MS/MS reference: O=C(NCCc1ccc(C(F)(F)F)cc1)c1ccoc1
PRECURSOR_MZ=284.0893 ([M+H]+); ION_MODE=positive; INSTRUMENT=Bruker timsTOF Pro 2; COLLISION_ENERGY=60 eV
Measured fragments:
major (over 30%): 133.0455 | moderate (5 to 30%): 153.0515,95.0133,127.0360 | minor (up to 5%): 151.0354,103.0546,104.0621,102.0473,77.0384,107.0299
CCS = 160.1
